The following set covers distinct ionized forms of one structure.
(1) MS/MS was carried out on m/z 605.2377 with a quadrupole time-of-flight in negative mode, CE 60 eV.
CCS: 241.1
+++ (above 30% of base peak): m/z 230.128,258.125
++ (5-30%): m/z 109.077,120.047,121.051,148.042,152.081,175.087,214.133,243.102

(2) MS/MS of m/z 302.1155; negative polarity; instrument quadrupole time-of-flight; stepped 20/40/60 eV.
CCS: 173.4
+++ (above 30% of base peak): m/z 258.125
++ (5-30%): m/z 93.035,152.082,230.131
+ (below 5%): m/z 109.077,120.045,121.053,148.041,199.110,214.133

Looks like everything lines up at 303.1225 from 605.2377 as [2M-H]-; 303.1228 from 302.1155 as [M-H]- neutral.
1. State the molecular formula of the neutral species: C15H17N3O4
2. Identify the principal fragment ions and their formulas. from the [2M-H]- precursor, 148.042 C8H6NO2-, 120.047 C7H6NO-, 109.077 C6H9N2-
3. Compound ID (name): 5-(3-ethyl-1-methyl-1H-pyrazole-4-carbonyl)-4H,5H,6H,7H-furo[3,2-c]pyridine-4-carboxylic acid
4. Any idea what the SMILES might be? CCc1nn(C)cc1C(=O)N1CCc2occc2C1C(=O)O
